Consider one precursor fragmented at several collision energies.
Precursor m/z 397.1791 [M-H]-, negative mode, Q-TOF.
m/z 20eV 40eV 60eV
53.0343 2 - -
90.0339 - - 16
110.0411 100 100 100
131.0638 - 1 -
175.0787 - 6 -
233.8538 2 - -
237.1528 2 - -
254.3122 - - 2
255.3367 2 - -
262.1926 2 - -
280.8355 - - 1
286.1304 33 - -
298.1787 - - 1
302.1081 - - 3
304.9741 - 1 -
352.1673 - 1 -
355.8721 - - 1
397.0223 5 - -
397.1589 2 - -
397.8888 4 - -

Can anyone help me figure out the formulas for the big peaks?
286.1304 C14H16N5O2-, 110.0411 C6H5FN-, 90.0339 C6H4N-
Identify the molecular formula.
C20H23FN6O2
Annotation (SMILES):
C(=O)(Nc1ccc(F)cc1)NC1CCN(Cc2cc(-c3cnn(C)c3C)no2)C1
